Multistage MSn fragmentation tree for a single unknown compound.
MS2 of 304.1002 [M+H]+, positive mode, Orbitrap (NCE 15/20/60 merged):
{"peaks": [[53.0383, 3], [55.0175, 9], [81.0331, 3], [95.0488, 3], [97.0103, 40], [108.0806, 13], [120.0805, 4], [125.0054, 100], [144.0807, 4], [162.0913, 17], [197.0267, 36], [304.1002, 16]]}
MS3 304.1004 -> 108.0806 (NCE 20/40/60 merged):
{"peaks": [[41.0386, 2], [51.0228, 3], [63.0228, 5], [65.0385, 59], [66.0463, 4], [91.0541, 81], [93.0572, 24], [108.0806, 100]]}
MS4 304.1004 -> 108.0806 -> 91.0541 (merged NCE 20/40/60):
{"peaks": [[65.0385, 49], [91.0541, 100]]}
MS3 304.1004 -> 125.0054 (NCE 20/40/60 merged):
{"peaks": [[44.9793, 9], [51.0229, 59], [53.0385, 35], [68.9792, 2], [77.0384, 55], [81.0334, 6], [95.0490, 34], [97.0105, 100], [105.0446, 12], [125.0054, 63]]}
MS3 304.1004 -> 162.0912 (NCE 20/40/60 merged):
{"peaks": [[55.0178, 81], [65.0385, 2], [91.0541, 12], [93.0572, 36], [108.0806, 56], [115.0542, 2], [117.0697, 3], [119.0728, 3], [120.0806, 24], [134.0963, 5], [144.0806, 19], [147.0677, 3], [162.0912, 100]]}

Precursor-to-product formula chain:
C16H18NO3S+ -(C9H8O3S)-> C7H10N+ -(H3N)-> C7H7+
C16H18NO3S+ -(C10H13NO2)-> C6H5OS+
C16H18NO3S+ -(C6H6O2S)-> C10H12NO+
Formula: C16H17NO3S
Smiles: N(C(=O)CCS(=O)(=O)c1ccccc1)c1ccccc1C
Name: 3-(benzenesulfonyl)-N-(2-methylphenyl)propanamide
